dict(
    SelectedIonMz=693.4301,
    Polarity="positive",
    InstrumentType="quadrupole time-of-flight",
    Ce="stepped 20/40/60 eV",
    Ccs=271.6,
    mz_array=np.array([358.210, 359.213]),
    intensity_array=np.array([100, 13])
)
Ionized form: [2M+Na]+
Exact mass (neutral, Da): 335.2209
From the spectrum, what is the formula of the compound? C18H29N3O3
